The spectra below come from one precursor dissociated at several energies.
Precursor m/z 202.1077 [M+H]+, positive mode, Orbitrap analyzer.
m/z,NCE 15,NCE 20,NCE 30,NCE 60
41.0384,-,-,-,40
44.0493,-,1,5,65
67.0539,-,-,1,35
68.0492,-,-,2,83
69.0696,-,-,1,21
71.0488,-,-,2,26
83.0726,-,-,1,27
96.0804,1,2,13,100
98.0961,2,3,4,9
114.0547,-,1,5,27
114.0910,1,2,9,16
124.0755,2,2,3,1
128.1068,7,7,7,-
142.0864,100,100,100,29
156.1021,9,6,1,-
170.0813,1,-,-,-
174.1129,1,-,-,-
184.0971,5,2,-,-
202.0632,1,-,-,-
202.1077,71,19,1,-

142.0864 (C7H12NO2+) dominates at low energy and 96.0804 (C6H10N+) at high energy.
1. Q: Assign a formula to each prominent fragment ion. 142.0864 C7H12NO2+, 114.0910 C6H12NO+, 114.0547 C5H8NO2+, 96.0804 C6H10N+, 83.0726 C5H9N+, 71.0488 C4H7O+, 69.0696 C5H9+, 68.0492 C4H6N+
2. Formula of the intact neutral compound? C9H15NO4
3. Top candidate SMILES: COC1CCCCN(CC(=O)O)C1=O
